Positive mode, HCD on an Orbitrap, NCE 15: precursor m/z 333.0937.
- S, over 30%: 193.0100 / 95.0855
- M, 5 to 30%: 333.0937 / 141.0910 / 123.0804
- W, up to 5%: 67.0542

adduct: [M+H]+
formula: C13H20N2O4S2
smiles: Cc1nc(S(=O)(=O)NC(=O)CCC2CCOCC2)sc1C
